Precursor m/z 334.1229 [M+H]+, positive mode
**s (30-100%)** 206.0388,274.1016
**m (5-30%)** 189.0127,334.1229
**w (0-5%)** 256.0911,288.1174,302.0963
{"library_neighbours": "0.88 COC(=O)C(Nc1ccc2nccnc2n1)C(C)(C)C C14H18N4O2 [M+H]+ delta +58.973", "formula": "C16H19N3O3S", "groups": "ester; amide; methoxy; pyridine; thiazole", "smiles": "CCC(C)C(NC(=O)c1csc(-c2ccccn2)n1)C(=O)OC", "instrument": "Bruker timsTOF Pro 2", "collision_energy": "20 eV", "ccs": "179.0"}
